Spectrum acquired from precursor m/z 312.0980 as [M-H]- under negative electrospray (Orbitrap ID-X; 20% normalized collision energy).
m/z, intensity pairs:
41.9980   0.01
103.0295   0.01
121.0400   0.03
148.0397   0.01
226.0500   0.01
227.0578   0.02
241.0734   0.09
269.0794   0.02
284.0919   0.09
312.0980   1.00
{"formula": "C16H15N3O4", "smiles": "COc1cc(C=NNC(=O)c2ccncc2)ccc1OC(C)=O"}
